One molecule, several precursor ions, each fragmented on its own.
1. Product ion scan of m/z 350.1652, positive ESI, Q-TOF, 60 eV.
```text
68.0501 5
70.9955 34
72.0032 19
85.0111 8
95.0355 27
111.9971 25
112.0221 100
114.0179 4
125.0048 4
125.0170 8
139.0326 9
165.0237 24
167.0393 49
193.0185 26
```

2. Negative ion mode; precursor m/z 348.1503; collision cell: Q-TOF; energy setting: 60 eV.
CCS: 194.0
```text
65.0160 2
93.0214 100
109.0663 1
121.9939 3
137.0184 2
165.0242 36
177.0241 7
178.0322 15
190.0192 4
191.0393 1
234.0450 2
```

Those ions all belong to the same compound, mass 349.1579 from 350.1652 as [M+H]+; 349.1576 from 348.1503 as [M-H]-.
Q: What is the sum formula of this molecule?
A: C16H23N5O2S
Q: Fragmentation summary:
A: from the [M+H]+ precursor, 193.0185 C7H5N4OS+, 167.0393 C6H7N4S+, 165.0237 C6H5N4S+, 139.0326 C6H7N2S+, 125.0170 C5H5N2S+
Q: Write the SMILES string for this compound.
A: Cc1nc(-c2nnc[nH]2)sc1C(=O)NCCOC1CCCCC1C
